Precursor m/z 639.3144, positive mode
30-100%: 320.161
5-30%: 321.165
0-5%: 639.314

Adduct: [2M+H]+
Formula: C16H21N3O4
Fragments: 320.161 C16H22N3O4+
Instrument: Bruker timsTOF Pro 2
Collision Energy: 20 eV
Ccs: 251.4
